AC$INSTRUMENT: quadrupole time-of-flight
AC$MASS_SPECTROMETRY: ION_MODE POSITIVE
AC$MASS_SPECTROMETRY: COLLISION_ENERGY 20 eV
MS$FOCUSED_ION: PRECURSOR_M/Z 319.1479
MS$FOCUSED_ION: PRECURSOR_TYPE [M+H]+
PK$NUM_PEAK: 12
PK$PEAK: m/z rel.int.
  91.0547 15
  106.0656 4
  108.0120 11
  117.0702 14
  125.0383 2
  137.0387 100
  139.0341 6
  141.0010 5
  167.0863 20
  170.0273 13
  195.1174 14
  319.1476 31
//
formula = C17H22N2O2S
name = [(3,3-diphenylpropyl)sulfamoyl]dimethylamine
smiles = CN(C)S(=O)(=O)NCCC(c1ccccc1)c1ccccc1
